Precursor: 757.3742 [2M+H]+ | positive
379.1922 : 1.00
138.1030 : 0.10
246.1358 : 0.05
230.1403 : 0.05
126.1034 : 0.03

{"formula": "C17H26N6O2S", "fragments": "230.1403 C12H16N5+; 138.1030 C7H12N3+; 126.1034 C6H12N3+", "groups": "sulfonamide; pyridine; piperidine", "smiles": "CC(C)c1nnc(CNc2ccc(S(=O)(=O)N3CCCCC3)cn2)n1C", "instrument": "Bruker timsTOF Pro 2", "collision_energy": "stepped 20/40/60 eV", "ccs": "265.1"}
